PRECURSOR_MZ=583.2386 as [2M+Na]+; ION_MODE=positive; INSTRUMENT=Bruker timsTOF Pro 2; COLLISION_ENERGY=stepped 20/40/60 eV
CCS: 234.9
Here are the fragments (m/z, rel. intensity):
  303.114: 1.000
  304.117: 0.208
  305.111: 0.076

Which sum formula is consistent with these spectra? C14H20N2O2S.
